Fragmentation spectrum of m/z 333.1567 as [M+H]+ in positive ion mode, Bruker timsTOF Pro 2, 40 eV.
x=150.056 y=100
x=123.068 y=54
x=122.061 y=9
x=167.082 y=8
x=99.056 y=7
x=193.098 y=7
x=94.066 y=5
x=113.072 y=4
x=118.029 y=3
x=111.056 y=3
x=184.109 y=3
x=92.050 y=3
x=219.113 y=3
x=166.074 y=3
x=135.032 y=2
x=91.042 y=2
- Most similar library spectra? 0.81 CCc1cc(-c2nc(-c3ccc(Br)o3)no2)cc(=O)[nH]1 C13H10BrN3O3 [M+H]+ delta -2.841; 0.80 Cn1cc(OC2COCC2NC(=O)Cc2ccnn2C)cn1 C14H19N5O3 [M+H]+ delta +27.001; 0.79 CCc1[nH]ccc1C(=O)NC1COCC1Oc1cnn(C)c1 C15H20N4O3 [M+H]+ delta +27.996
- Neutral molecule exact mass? 332.1485
- From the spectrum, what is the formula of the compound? C16H20N4O4
- Label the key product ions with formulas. 167.082 C8H11N2O2+, 150.056 C8H8NO2+, 122.061 C7H8NO+
- What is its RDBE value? 9
- What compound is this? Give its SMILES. c1(CC(=O)NC2COCC2Oc2cnn(C)c2)ccnc(OC)c1
